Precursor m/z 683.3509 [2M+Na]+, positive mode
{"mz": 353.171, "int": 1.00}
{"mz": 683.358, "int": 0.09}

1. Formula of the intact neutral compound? C16H22N6O2
2. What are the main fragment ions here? 353.171 C16H22N6NaO2+
3. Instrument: Bruker timsTOF Pro 2
4. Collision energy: stepped 20/40/60 eV
5. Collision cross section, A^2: 291.5
